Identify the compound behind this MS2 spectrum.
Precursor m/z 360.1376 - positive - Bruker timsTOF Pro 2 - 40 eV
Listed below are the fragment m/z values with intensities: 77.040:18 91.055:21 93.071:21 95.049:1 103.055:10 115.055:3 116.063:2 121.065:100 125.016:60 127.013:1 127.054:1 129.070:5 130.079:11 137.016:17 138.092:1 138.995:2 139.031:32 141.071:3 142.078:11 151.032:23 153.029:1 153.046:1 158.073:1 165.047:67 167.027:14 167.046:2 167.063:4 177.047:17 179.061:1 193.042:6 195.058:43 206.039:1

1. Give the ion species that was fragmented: [M+H]+
2. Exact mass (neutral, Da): 359.1288
3. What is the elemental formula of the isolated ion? C20H23ClNO3+
4. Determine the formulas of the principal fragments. 165.047 C10H10Cl+; 125.016 C7H6Cl+; 121.065 C8H9O+
5. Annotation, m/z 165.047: C10H10Cl+
6. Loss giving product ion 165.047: C10H13NO3
7. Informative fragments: 125.016 = chlorobenzyl; 77.040 = phenyl
8. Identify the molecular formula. C20H22ClNO3
9. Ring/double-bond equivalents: 10
10. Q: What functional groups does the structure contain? amide, benzene ring, furan, aryl chloride
11. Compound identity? 5-[4-(4-chlorophenyl)oxane-4-carbonyl]-4H,5H,6H,7H,8H-furo[3,2-c]azepine
12. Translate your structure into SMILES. c1cc(Cl)ccc1C1(C(=O)N2CCCc3occc3C2)CCOCC1
